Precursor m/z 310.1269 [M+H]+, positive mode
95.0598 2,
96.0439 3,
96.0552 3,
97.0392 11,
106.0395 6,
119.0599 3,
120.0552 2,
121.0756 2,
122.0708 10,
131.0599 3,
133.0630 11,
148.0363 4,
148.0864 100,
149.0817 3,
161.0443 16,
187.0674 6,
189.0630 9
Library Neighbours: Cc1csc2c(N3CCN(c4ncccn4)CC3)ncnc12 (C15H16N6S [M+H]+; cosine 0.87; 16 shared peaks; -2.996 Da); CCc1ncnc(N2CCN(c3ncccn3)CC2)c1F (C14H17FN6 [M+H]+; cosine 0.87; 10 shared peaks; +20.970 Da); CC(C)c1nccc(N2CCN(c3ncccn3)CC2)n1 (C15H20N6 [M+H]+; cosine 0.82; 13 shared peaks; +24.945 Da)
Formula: C14H14F3N5
Precursor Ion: C14H15F3N5+
Fragments: 148.0864 C8H10N3+, 133.0630 C7H7N3+, 122.0708 C6H8N3+
Groups: pyridine, piperazine, pyrimidine, trifluoromethyl
Smiles: FC(F)(F)c1cc(N2CCN(c3ncccn3)CC2)ccn1
Instrument: Orbitrap ID-X
Collision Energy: NCE 60
